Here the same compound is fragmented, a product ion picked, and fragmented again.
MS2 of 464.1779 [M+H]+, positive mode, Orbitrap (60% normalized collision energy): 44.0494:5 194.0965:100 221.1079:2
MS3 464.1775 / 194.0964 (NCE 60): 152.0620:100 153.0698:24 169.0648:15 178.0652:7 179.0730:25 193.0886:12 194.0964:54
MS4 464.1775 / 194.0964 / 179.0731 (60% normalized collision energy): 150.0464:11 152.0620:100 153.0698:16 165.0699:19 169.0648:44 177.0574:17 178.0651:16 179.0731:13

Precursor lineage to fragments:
C26H24F2N3O3+, minus C12H12F2N2O3 gives C14H12N+, minus CH3 gives C13H9N+
1. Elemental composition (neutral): C26H23F2N3O3
2. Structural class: Amino acids, peptides, and analogues
3. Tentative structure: CC(NC(=O)Cc1cc(F)cc(F)c1)C(=O)NC1C(=O)N(C)c2ccccc2-c2ccccc21
